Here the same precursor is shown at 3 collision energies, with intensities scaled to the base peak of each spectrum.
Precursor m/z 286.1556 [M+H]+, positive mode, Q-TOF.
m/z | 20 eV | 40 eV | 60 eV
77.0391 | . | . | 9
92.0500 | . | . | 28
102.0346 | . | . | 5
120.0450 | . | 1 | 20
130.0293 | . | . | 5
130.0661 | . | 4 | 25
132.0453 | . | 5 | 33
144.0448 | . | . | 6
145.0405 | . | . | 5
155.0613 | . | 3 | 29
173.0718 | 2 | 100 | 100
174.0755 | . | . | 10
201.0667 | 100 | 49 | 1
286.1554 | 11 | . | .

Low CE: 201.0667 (C11H9N2O2+) most intense. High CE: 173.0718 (C10H9N2O+) most intense.
Fragments	201.0667 C11H9N2O2+; 173.0718 C10H9N2O+; 155.0613 C10H7N2+; 92.0500 C6H6N+
Formula	C16H19N3O2
Smiles	CC(NC(=O)CCc1nc2ccccc2c(=O)[nH]1)C1CC1
